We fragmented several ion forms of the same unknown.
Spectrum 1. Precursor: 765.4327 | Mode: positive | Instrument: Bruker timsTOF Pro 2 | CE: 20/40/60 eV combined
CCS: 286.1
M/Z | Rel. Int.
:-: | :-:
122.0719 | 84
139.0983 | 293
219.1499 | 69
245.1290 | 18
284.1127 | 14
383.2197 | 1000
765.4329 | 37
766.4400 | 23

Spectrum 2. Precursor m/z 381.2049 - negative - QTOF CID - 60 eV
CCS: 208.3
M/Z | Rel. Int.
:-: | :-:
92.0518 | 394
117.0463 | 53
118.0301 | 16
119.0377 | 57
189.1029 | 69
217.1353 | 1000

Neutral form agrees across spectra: 382.2127 from 765.4327 as [2M+H]+, 382.2122 from 381.2049 as [M-H]-.
Q: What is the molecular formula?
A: C20H26N6O2
Q: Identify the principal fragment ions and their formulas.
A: from the [2M+H]+ precursor, 383.2197 C20H27N6O2+; 219.1499 C13H19N2O+; 139.0983 C6H11N4+; 122.0719 C6H8N3+
Q: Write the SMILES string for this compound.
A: O=C(Nc1ccc(C(=O)N2CCCCCC2)cc1)NC1CCCn2ncnc21
